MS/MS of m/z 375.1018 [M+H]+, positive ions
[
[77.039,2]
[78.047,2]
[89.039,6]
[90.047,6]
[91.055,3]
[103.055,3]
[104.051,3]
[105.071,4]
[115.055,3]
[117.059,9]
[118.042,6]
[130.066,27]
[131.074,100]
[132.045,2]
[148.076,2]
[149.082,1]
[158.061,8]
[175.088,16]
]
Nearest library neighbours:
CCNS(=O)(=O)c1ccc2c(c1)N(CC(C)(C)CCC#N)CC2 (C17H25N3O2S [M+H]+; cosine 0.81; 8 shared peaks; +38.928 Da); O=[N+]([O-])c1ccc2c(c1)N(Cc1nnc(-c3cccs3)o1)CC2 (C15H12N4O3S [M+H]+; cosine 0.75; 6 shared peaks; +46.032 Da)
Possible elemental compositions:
C18H24ClFOS2 (+1.1 ppm), C20H20Cl2N2O (-2.0 ppm), C18H18N2O5S (+2.4 ppm), C12H20ClF5O5 (+6.9 ppm), C15H20Cl2N4O3 (+8.8 ppm); 145 CHNOPSFCl formulas within 10 ppm
Identify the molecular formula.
C18H18N2O5S
Which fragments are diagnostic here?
91.055 = benzyl/tropylium
Identify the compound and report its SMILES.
Cc1ccc(S(=O)(=O)N2CCCc3cc(C(N)=O)ccc32)cc1C(=O)O
Instrument:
Bruker timsTOF Pro 2
Which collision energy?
60 eV
CCS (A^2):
179.0
